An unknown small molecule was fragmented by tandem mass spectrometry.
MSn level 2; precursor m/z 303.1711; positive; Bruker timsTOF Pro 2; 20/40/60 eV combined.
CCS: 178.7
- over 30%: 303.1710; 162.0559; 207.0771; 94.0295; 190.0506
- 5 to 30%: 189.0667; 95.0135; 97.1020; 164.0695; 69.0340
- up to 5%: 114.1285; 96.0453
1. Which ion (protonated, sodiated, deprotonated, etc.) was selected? [M+H]+
2. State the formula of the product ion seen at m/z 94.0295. C5H4NO+
3. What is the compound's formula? C17H22N2O3
4. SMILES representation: C1(NC(=O)Cc2nc(-c3ccco3)oc2C)CCC(C)CC1
5. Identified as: 2-[2-(furan-2-yl)-5-methyl-1,3-oxazol-4-yl]-N-[(1r,4r)-4-methylcyclohexyl]acetamide
